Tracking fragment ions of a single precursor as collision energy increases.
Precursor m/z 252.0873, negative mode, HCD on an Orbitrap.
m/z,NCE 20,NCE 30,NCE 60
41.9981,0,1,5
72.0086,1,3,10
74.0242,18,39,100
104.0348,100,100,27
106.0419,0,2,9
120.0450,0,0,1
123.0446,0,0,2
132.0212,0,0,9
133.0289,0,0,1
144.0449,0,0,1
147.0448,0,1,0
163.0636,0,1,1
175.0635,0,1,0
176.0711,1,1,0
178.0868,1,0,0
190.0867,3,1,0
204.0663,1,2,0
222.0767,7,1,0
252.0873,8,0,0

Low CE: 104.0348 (C3H6NO3-) most intense. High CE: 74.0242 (C2H4NO2-) most intense.
Which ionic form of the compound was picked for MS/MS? [M-H]-. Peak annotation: 104.0348 C3H6NO3-, 74.0242 C2H4NO2-, 72.0086 C2H2NO2-. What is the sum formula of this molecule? C12H15NO5. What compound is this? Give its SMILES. c1cc(CC(=O)NC(CO)C(=O)O)ccc1OC.
